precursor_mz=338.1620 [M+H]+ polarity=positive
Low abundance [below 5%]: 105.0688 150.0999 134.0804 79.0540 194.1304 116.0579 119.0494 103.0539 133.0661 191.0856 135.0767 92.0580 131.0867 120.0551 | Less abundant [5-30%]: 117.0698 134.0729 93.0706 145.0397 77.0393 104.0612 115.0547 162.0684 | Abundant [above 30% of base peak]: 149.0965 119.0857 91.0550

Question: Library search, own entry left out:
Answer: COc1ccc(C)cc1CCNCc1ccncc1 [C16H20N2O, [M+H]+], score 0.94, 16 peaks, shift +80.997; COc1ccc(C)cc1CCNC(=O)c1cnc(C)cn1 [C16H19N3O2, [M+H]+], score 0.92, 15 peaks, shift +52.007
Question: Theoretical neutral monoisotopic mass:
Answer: 337.1539
Question: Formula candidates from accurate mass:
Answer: C18H19N5O2 (+2.5 ppm), C17H24ClN3O2 (-2.9 ppm), C15H20F5N3 (-8.9 ppm); 37 CHNOPSFCl formulas within 10 ppm
Question: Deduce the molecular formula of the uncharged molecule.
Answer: C18H19N5O2
Question: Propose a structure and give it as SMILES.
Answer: Cc1ccc(OC)c(C(C)NC(=O)c2ccccc2-n2cnnn2)c1
Question: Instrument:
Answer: Bruker timsTOF Pro 2
Question: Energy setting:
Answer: stepped 20/40/60 eV
Question: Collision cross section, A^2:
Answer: 258.9
